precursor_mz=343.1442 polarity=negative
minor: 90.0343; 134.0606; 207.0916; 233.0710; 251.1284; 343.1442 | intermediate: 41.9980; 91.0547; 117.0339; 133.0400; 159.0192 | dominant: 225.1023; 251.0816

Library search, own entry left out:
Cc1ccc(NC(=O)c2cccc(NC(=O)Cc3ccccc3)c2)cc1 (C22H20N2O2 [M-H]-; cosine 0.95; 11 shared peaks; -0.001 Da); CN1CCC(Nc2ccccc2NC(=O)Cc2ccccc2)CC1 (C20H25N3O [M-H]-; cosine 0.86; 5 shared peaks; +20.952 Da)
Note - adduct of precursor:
[M-H]-
What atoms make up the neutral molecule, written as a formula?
C22H20N2O2
How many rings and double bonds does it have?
14
Structure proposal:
Cc1ccccc1C(=O)Nc1cccc(NC(=O)Cc2ccccc2)c1
Instrument:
Orbitrap ID-X
Which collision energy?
NCE 45
